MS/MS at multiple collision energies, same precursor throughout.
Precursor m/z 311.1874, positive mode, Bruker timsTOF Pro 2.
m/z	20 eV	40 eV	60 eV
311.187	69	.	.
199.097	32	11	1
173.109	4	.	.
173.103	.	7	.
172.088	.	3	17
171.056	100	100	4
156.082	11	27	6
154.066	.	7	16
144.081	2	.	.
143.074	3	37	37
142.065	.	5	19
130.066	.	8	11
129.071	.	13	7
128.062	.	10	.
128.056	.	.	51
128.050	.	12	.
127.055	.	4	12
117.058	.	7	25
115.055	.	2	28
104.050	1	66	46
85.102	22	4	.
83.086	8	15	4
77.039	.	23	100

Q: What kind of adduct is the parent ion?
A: [M+H]+
Q: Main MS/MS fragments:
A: 199.097 C11H11N4+; 172.088 C10H10N3+; 117.058 C8H7N+; 104.050 C7H6N+; 85.102 C6H13+; 83.086 C6H11+; 77.039 C6H5+
Q: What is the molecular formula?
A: C18H22N4O
Q: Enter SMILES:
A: N1(C(=O)C(C)(C)C(=C)C)CCc2c(nnn2-c2ccccc2)C1
